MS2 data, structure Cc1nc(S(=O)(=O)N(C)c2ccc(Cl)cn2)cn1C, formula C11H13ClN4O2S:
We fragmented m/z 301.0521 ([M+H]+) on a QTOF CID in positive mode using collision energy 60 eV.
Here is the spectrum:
78.0353/16 (C5H4N+)
80.0387/2
95.0618/9 (C5H7N2+)
111.9960/16
113.0035/78
114.0115/100
139.0062/3 (C6H4ClN2+)
141.0225/29
167.0251/5
182.0478/2
CCS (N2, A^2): 162.9
